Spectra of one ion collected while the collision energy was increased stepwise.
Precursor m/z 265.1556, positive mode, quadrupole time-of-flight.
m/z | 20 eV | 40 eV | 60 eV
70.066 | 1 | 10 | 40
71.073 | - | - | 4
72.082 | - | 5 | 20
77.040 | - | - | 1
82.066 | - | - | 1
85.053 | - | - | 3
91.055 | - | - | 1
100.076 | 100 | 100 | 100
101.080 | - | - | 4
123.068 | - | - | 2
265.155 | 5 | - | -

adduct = [M+H]+
fragments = 100.076 C5H10NO+; 72.082 C4H10N+; 70.066 C4H8N+
formula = C14H20N2O3
smiles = Cc1ccc(NC(=O)C2COCCN2C)c(C)c1O
